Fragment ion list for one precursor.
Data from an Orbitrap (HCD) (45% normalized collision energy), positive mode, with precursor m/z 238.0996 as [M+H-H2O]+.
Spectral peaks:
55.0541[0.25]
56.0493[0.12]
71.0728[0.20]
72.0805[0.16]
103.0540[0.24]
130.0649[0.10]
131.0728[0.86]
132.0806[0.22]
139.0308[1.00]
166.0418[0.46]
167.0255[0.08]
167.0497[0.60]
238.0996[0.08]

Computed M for [M+H-H2O]+: 238.0996 + 17.0033 = 255.1029
Accurate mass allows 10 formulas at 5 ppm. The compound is C13H18ClNO2 (+1.1 ppm, 5 rings plus double bonds).
Main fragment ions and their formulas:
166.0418 C9H9ClN+, loss of C4H8O
139.0308 C8H8Cl+, loss of C5H9NO
132.0806 C9H10N+, loss of C4H7ClO
131.0728 C9H9N+, loss of C4H8ClO
103.0540 C8H7+, loss of C5H10ClNO
72.0805 C4H10N+, loss of C9H7ClO
71.0728 C4H9N+, loss of C9H8ClO
56.0493 C3H6N+, loss of C10H11ClO
55.0541 C4H7+, loss of C9H10ClNO
Explained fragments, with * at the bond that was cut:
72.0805 *CC(C)(C)N*
71.0728 *CC(C)(C)N*
56.0493 *NC(*)(C)C
55.0541 *CC(*)(C)C
Annotated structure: hydroxybupropion (C13H18ClNO2), CC(NC(C)(C)CO)C(=O)c1cccc(Cl)c1
To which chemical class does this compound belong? Carbonyl compounds
